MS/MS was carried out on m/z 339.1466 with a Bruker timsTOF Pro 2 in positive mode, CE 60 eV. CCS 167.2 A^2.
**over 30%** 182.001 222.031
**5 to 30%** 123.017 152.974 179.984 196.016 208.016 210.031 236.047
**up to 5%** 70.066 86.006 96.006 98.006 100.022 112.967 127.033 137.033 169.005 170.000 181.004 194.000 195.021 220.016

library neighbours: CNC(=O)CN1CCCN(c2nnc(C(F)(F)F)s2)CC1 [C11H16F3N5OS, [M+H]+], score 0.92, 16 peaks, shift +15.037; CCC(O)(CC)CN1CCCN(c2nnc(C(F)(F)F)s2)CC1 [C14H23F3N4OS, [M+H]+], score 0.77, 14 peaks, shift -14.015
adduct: [M+H]+
neutral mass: 338.1388
formula: C13H21F3N4OS
fragments: 236.047 C8H9F3N3S+; 222.031 C7H7F3N3S+; 210.031 C6H7F3N3S+; 208.016 C6H5F3N3S+; 196.016 C5H5F3N3S+; 182.001 C4H3F3N3S+; 179.984 C4HF3N3S+; 152.974 C3F3N2S+
smiles: CC(C)(O)CCN1CCCN(c2nnc(C(F)(F)F)s2)CC1
